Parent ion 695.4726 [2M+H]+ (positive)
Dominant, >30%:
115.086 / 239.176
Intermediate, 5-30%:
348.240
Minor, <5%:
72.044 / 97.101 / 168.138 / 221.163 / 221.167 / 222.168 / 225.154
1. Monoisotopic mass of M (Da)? 347.2321
2. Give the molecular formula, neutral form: C18H29N5O2
3. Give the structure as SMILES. CC(NC(=O)CC1CCCCC1)C(=O)NCCn1cnnc1C1CC1
4. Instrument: Bruker timsTOF Pro 2
5. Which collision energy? 60 eV
6. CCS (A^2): 257.6
